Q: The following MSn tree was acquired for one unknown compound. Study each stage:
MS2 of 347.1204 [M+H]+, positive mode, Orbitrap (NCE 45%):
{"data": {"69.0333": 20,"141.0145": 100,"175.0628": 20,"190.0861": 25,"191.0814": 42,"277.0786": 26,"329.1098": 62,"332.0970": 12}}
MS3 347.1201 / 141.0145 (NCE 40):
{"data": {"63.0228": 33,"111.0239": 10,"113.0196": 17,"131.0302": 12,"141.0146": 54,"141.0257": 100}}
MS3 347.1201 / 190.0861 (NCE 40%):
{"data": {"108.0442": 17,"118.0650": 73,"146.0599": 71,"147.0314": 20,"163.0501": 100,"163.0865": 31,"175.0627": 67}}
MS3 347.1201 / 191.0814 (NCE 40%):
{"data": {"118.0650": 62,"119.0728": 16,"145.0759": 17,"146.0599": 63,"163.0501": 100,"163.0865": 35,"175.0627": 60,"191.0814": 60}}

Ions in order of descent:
C18H17F2N2O3+, minus C11H14N2O2 gives C7H3F2O+
C18H17F2N2O3+, minus C7H5F2NO gives C11H12NO2+
C18H17F2N2O3+, minus C8H6F2O gives C10H11N2O2+
formula	C18H16F2N2O3
smiles	COc1ccc(NC(=O)c2c(F)cccc2F)cc1N1CCCC1=O
